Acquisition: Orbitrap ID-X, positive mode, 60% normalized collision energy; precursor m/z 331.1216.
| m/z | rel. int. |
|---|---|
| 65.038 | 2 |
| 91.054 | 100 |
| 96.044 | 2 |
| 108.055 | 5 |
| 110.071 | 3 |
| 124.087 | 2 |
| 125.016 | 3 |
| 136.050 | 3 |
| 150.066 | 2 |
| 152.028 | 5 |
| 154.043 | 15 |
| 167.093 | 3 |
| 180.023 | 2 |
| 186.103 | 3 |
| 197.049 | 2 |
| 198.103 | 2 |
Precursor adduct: [M+H]+. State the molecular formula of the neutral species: C16H18N4O2S. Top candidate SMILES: CC(=O)Nc1c2c(nn1CC(=O)NCc1ccccc1)CSC2.
